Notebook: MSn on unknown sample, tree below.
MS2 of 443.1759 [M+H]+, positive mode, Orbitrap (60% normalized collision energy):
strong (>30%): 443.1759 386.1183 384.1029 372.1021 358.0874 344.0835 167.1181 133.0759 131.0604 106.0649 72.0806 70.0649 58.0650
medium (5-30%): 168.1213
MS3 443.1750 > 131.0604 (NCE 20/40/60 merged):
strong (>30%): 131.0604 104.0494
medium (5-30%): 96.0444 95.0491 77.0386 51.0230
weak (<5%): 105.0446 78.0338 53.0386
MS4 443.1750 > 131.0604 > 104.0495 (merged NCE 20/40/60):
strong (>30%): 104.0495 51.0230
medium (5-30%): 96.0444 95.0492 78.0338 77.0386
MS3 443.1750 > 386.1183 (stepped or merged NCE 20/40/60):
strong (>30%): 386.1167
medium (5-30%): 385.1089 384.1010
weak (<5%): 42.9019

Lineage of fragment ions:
C25H24ClN6+ -(C3H7N)-> C22H17ClN5+
1. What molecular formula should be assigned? C25H23ClN6
2. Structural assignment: CN1CCN(c2ccc3nc(-c4ccc5nc(-c6ccc(Cl)cc6)[nH]c5c4)[nH]c3c2)CC1
